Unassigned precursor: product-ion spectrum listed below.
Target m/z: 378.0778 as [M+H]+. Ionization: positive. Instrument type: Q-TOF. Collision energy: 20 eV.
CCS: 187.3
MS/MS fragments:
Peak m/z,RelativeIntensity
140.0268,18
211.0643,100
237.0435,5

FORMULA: C18H17Cl2N3O2
SMILES: Cc1ccc(Cl)cc1NC(=O)NC1CCN(c2ccccc2Cl)C1=O
